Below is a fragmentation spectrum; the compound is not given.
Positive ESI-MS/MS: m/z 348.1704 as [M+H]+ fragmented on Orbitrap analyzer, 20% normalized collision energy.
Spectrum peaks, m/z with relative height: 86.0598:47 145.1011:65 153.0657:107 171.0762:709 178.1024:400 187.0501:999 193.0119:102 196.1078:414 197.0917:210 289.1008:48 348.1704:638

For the [M+H]+ case the neutral comes to 348.1704 - 1.0073 = 347.1631 Da.
Neutral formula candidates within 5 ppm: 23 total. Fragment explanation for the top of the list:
C21H21N3O2 -0.7 ppm, 53%
C12H23FN7O2P -1.0 ppm, 66%
C13H23ClFN7O -1.6 ppm, 62%
C18H22FN3O3 -4.0 ppm, 95%
Fragment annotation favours C18H22FN3O3, with a -4.0 ppm error and RDBE of 9.
Annotated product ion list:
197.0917 C9H13N2O3+, loss of C9H10FN
196.1078 C9H14N3O2+, loss of C9H9FO
187.0501 C10H7N2O2+, loss of C8H16FNO
178.1024 C11H13FN+, loss of C7H10N2O3
153.0657 C7H9N2O2+, loss of C11H14FNO
145.1011 C11H13+, loss of C7H10FN3O3
86.0598 C4H8NO+, loss of C14H15FN2O2
These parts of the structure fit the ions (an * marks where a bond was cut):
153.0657 *C(=O)c1ccn(CCOC)n1
In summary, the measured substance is COCCn1ccc(C(=O)N2CCOC(c3cccc(F)c3)C2C)n1, of composition C18H22FN3O3.
